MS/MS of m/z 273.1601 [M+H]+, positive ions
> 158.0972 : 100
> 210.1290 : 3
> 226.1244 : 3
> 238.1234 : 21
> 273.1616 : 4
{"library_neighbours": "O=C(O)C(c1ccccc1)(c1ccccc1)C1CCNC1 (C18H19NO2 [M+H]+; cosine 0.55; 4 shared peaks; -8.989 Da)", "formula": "C16H20N2O2", "rdbe": "8", "smiles": "Cc1cccc2c(CCNC(=O)C3(O)CCC3)c[nH]c12", "name": "1-hydroxy-N-[2-(7-methyl-1H-indol-3-yl)ethyl]cyclobutane-1-carboxamide", "instrument": "Bruker timsTOF Pro 2", "collision_energy": "20 eV", "ccs": "160.9"}
